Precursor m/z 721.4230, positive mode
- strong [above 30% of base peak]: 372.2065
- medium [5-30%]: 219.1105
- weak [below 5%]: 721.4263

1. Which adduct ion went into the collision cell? [2M+Na]+
2. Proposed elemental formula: C19H28FN3O2
3. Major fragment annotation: 219.1105 C10H16N2NaO2+
4. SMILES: CC(c1ccccc1F)N(C)C(=O)NCCC(=O)N1CCCCCC1
5. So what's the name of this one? 1-[3-(azepan-1-yl)-3-oxopropyl]-3-[1-(2-fluorophenyl)ethyl]-3-methylurea
6. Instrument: Bruker timsTOF Pro 2
7. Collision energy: stepped 20/40/60 eV
8. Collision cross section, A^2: 263.4
